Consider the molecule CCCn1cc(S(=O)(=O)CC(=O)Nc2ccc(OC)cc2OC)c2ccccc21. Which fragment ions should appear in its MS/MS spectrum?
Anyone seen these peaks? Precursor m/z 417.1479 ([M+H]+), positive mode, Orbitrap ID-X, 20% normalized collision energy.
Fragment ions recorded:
# MZ  rel_int  annotation
153.0782  3  C8H11NO2+
154.0860  100  C8H12NO2+
159.1041  28  C11H13N+
163.0625  3  C9H9NO2+
172.1120  35
194.0811  22  C10H12NO3+
200.1069  3
222.0585  8  C11H12NO2S+
258.0428  4  C10H12NO5S+
304.1571  11
335.1752  52
399.1370  8  C21H23N2O4S+
417.1474  26  C21H25N2O5S+
